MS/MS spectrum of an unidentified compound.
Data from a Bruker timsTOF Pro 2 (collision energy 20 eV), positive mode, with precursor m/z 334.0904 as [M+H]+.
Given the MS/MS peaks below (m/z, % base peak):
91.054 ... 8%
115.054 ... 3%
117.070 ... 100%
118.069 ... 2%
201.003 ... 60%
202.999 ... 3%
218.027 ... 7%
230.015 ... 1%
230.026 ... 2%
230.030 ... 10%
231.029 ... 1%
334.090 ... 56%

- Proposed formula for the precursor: C17H17FNO3S+
- Interpret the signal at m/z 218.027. C11H8NO2S+
- MolecularFormula: C17H16FNO3S
- How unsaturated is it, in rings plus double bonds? 10
- Top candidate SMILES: CS(=O)(=O)c1ccc(F)c(C(=O)NCC2Cc3ccccc32)c1
